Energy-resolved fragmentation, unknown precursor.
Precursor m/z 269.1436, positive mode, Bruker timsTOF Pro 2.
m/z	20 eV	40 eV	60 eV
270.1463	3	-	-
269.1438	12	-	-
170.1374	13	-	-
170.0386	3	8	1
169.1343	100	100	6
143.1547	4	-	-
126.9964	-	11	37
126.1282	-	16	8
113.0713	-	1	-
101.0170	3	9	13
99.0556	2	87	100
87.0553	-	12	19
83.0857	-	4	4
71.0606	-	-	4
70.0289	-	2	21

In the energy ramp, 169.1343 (C9H17N2O+) starts as the base peak and 99.0556 (C4H7N2O+) ends as it.
Q: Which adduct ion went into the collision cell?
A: [M+H]+
Q: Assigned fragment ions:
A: 169.1343 C9H17N2O+, 126.9964 C4H3N2OS+, 126.1282 C8H16N+, 101.0170 C3H5N2S+, 99.0556 C4H7N2O+, 87.0553 C3H7N2O+, 70.0289 C3H4NO+
Q: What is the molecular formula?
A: C12H20N4OS
Q: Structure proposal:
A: CC1CCCCN1CCNC(=O)Nc1nccs1
